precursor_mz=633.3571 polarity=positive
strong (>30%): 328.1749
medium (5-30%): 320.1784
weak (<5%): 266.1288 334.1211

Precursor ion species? [2M+Na]+. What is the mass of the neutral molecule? 305.1852. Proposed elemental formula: C15H23N5O2. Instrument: Bruker timsTOF Pro 2. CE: 40 eV. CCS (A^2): 250.7.
